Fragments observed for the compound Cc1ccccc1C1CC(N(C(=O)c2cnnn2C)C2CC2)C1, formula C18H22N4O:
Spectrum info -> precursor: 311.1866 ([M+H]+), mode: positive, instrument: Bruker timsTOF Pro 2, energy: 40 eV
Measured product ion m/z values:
84.0566 (23, C3H6N3+), 91.0548 (15, C7H7+), 105.0705 (52, C8H9+), 115.0547 (11, C9H7+), 117.0705 (41, C9H9+), 126.0669 (11), 128.0626 (7, C10H8+), 129.0704 (13, C10H9+), 130.0784 (52, C10H10+), 143.0862 (17, C11H11+), 145.1019 (100, C11H13+), 151.0622 (5, C6H7N4O+), 167.0933 (13, C7H11N4O+), 193.1093 (18, C9H13N4O+), 311.1880 (5, C18H23N4O+)
